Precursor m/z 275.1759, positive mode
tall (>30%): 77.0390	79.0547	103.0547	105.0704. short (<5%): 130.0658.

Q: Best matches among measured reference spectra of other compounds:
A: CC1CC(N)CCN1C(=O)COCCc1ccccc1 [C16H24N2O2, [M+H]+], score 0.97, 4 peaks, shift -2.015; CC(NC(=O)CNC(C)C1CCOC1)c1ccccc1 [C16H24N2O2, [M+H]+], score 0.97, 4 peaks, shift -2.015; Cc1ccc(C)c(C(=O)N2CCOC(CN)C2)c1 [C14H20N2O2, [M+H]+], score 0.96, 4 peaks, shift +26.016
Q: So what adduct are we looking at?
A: [M+H-CH3OH]+
Q: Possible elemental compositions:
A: C17H26N2O3 (+1.6 ppm), C14H27FN2O4 (-2.1 ppm), C15H28F2N2S (+2.3 ppm), C12H27ClN6O (+4.4 ppm), C17H29ClF2 (+7.4 ppm); 14 CHNOPSFCl formulas within 10 ppm
Q: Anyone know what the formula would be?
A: C17H26N2O3
Q: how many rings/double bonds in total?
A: 6
Q: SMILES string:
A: COc1cccc(CC(C)NC(=O)NCC2CCCC2O)c1
Q: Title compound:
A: 3-[(2-hydroxycyclopentyl)methyl]-1-[1-(3-methoxyphenyl)propan-2-yl]urea
Q: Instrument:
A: Bruker timsTOF Pro 2
Q: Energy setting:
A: 60 eV
Q: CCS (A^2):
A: 159.9
